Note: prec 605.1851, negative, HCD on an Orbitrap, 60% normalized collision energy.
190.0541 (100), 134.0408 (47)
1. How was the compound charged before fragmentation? [M+HCOO]-
2. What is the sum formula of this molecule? C30H26F2N4O5
3. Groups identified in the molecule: amide; methoxy; benzene ring; pyridine; pyrazole; aryl fluoride
4. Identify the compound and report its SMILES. CCOc1cn(-c2ccc(F)cc2C)nc1C(=O)Nc1ccc(Oc2ccnc3cc(OC)c(OC)cc23)c(F)c1
